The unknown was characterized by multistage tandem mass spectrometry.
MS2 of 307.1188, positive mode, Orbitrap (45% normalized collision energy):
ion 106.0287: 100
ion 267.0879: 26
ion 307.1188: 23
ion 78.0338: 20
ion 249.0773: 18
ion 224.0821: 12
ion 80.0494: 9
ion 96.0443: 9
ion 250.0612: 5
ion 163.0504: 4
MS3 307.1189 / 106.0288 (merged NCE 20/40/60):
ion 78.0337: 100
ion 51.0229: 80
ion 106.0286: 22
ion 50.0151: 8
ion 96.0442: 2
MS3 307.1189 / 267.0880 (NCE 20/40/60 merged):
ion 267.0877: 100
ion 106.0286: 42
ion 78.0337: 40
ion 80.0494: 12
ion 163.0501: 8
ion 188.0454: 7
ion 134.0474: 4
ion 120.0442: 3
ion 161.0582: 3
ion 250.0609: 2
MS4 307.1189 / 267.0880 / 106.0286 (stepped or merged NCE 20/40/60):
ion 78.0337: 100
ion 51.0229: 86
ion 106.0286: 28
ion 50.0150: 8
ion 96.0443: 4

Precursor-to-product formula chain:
C17H15N4O2+, minus C11H11N3O gives C6H4NO+
C17H15N4O2+, minus C3H4 gives C14H11N4O2+, minus C8H7N3O gives C6H4NO+
1. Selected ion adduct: [M+H]+
2. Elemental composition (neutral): C17H14N4O2
3. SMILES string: O=c1c2cc(NC(=O)c3cccnc3)ccc2ncn1C1CC1
